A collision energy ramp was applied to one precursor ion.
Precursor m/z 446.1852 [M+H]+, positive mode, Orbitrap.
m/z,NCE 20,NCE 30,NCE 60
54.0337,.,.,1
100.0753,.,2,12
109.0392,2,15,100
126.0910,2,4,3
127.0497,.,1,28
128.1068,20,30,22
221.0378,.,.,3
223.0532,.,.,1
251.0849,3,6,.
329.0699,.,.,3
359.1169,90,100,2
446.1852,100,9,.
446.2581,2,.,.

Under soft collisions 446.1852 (C21H28N5O4S+) leads; under hard collisions 109.0392 (C5H5N2O+) leads.
fragments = 359.1169 C17H19N4O3S+; 128.1068 C7H14NO+; 109.0392 C5H5N2O+; 100.0753 C5H10NO+
formula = C21H27N5O4S
smiles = COc1ccc(OC)c2sc(N(CCCN3CCOCC3)C(=O)c3ccn(C)n3)nc12
